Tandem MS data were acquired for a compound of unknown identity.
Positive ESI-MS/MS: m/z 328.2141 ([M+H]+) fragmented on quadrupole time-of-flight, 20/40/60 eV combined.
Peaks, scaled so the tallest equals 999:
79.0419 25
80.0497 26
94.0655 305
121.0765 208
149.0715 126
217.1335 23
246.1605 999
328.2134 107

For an [M+H]+ ion, the uncharged species has mass 328.2141 - 1.0073 = 327.2068 Da.
Note: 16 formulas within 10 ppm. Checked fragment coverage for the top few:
C15H26FN5O2 -0.7 ppm, 40%
C16H30N3O2P -2.3 ppm, 40%
C18H25N5O +2.8 ppm, 100%
C10H29N7O3S +4.8 ppm, 60%
C13H25F4N5 +6.8 ppm, 61%
The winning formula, C18H25N5O, shows a +2.8 ppm deviation and RDBE 9.
Product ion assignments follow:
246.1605 C14H20N3O+, loss of C4H6N2
149.0715 C8H9N2O+, loss of C10H17N3
121.0765 C7H9N2+, loss of C11H17N3O
94.0655 C6H8N+, loss of C12H18N4O
Putative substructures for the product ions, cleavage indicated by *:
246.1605 *CC1CCCCN1C(=O)c1ccnc(N(C)C)c1
149.0715 *C(=O)c1ccnc(N(C)C)c1
121.0765 *c1ccnc(N(C)C)c1
94.0655 *CC1CCCCN1*
Assigned: N,N-dimethyl-4-{2-[(4-methyl-1H-pyrazol-1-yl)methyl]piperidine-1-carbonyl}pyridin-2-amine / C18H25N5O / Cc1cnn(CC2CCCCN2C(=O)c2ccnc(N(C)C)c2)c1
